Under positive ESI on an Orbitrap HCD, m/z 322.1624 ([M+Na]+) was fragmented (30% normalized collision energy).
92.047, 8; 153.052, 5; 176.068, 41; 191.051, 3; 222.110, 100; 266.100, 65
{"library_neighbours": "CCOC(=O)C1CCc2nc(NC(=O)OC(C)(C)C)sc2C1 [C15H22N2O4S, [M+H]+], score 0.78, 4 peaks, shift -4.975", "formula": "C15H25NO5", "precursor_ion": "C15H25NNaO5+", "fragments": "266.100 C11H17NNaO5+, 222.110 C10H17NNaO3+, 176.068 C8H11NNaO2+, 153.052 C6H10NaO3+, 92.047 C4H7NNa+", "smiles": "CC(C)(C)OC(=O)N1CCCC1C(=O)C(C)C(=O)OCC"}
